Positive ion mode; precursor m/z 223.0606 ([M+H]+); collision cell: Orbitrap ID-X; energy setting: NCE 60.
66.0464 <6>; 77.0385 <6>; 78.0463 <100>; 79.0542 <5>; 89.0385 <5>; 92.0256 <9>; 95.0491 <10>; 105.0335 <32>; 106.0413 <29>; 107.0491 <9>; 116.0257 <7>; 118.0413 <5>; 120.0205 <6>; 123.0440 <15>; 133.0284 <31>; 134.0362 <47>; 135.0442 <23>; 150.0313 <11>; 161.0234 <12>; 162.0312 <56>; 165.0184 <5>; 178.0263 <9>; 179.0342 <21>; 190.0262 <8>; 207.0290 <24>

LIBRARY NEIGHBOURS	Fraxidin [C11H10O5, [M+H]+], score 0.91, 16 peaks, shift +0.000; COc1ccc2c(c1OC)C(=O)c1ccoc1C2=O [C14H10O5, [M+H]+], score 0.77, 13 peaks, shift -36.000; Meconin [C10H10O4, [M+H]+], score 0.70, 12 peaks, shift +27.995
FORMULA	C11H10O5
PRECURSOR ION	C11H11O5+
NAME	Isofraxidin
SMILES	COc1cc2ccc(=O)oc2c(OC)c1O
